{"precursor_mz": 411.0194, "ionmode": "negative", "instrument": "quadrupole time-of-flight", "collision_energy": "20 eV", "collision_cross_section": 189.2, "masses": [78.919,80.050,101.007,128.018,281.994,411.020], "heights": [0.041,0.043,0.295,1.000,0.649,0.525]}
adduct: [M-H]-
formula: C17H18BrFN2O2S
smiles: COCc1ncsc1C(=O)NC(CC1CC1)c1cc(F)cc(Br)c1
